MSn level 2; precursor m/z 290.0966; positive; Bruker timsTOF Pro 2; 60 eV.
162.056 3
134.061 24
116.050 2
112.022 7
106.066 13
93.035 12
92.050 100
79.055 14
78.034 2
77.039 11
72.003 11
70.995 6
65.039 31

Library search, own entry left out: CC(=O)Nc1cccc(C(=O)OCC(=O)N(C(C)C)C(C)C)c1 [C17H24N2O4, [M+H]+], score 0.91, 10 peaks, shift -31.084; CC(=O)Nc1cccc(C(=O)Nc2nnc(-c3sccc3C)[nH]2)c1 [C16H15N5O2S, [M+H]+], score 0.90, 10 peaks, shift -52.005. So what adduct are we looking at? [M+H]+. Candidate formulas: C9H10F3N7O (-2.0 ppm), C14H15N3O2S (+2.9 ppm), C11H14ClF2N5 (-4.3 ppm), C11H13F2N3O4 (+6.6 ppm); 39 CHNOPSFCl formulas within 10 ppm. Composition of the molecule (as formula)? C14H15N3O2S. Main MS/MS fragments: 162.056 C9H8NO2+, 134.061 C8H8NO+, 112.022 C5H6NS+, 106.066 C7H8N+, 92.050 C6H6N+, 79.055 C6H7+, 77.039 C6H5+. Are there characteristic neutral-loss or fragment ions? 77.039 = phenyl. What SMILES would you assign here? c1(NC(C)=O)cccc(C(=O)NCc2nc(C)cs2)c1.
